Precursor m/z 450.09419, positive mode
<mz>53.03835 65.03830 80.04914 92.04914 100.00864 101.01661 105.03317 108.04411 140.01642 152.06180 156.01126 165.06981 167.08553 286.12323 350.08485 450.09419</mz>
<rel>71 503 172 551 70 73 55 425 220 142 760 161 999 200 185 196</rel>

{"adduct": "[M+H]+", "formula": "C23H19N3O3S2", "fragments": "286.12323 C20H16NO+; 167.08553 C13H11+; 156.01126 C6H6NO2S+; 140.01642 C6H6NOS+; 92.04914 C6H6N+", "smiles": "O=C(Nc1ccc(S(=O)(=O)Nc2nccs2)cc1)C(c1ccccc1)c1ccccc1", "instrument": "Orbitrap ID-X, MSn scans merged into one pseudo-MS2", "collision_energy": "NCE 20/30/40/60 merged"}
